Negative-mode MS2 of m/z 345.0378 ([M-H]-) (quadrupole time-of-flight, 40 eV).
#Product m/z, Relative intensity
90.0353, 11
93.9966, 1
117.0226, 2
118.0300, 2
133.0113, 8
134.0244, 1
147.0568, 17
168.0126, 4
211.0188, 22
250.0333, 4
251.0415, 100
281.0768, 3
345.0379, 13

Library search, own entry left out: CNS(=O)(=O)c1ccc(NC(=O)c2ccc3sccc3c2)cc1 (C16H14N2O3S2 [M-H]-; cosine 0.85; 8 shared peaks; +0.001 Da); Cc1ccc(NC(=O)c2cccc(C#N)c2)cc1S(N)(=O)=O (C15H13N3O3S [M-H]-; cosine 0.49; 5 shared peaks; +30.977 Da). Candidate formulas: C16H14N2O3S2 (+1.4 ppm), C15H11ClN4O4 (-5.2 ppm), C11H20FO5PS2 (-6.7 ppm); 132 CHNOPSFCl formulas within 10 ppm. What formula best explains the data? C16H14N2O3S2. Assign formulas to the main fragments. 251.0415 C15H9NOS-, 133.0113 C8H5S-, 90.0353 C6H4N-. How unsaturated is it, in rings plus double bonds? 11. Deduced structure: c1(NC(=O)c2ccc3sccc3c2)cccc(S(=O)(=O)NC)c1. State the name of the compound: N-[3-(methylsulfamoyl)phenyl]-1-benzothiophene-5-carboxamide.
